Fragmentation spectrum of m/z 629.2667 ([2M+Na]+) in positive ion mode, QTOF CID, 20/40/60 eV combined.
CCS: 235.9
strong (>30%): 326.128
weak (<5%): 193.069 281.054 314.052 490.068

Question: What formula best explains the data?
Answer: C16H18FN3O2
